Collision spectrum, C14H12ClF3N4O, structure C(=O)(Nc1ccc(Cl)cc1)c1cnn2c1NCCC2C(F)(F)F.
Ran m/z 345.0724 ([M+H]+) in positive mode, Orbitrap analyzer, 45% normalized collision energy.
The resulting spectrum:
strong (>30%): 122.0348 140.0454 218.0540
medium (5-30%): 231.0436 236.0646
weak (<5%): 96.0555 165.0215 192.0744 193.0585 220.0276
